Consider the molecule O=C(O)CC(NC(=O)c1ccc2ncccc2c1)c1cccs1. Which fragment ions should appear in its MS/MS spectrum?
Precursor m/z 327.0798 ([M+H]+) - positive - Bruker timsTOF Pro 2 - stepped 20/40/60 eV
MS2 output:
173.0716	100
327.0802	95
129.0578	35
130.0652	32
267.0587	13
128.0498	12
155.0614	7
199.0865	7
113.0059	3
103.0546	3
158.0605	2
CCS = 182.0
